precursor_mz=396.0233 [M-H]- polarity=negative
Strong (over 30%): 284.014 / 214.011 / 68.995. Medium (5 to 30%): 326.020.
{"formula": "C16H10ClF6NO2", "precursor_ion": "C16H9ClF6NO2-", "fragments": "326.020 C15H8ClF3NO2-, 68.995 CF3-", "rdbe": "9", "groups": "amide; alcohol; benzene ring; trifluoromethyl; aryl chloride", "smiles": "O=C(Nc1ccc(C(O)(C(F)(F)F)C(F)(F)F)cc1)c1ccccc1Cl", "instrument": "Orbitrap ID-X", "collision_energy": "NCE 45%"}
